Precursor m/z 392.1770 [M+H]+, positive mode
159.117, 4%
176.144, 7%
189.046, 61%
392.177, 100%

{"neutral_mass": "391.1696", "formula": "C23H22FN3O2", "precursor_ion": "C23H23FN3O2+", "fragments": "189.046 C10H6FN2O+, 176.144 C12H18N+, 159.117 C12H15+", "smiles": "O=C(NCC1(c2ccccc2)CCCC1)C(=O)Nc1cnc2c(F)cccc2c1", "instrument": "Orbitrap ID-X", "collision_energy": "NCE 20"}
